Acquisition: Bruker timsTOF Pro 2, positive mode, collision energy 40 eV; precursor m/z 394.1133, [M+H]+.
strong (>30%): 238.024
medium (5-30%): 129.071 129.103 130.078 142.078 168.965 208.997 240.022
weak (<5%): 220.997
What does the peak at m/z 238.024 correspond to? C11H13BrN+
MolecularFormula: C18H24BrN3O2
Please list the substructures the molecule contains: amide, tertiary amine, benzene ring, pyrrolidine, aryl bromide
Elucidated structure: O=C(CN1CCCC1c1cccc(Br)c1)NCC(=O)N1CCCC1
